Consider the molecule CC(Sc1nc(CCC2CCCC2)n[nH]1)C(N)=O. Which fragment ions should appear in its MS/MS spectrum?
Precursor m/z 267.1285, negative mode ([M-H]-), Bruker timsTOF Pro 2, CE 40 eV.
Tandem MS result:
196.092;1.00[C9H14N3S-] 195.083;0.79 164.119;0.38[C9H14N3-] 179.130;0.13 222.107;0.06[C11H16N3S-] 113.005;0.06 81.034;0.03
